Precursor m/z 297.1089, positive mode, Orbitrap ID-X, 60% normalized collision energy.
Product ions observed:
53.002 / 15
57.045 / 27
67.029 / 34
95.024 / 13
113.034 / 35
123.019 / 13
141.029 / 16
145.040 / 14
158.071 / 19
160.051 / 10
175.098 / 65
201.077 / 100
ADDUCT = [M+H]+
FORMULA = C14H12N6O2
SMILES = c1(-c2n[nH]c(C)n2)cccc(NC(=O)c2ccc(=O)[nH]n2)c1
